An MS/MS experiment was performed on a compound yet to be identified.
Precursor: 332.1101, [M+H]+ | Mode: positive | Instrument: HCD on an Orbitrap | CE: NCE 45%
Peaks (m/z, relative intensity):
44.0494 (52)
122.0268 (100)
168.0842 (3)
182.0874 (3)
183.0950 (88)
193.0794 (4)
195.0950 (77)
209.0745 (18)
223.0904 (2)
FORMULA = C13H21N3O3S2
RDBE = 5
GROUPS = amide, sulfonamide, thiazole
SMILES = N(C(=O)CN(C)S(C)(=O)=O)c1nc2c(s1)CC(CC)CC2
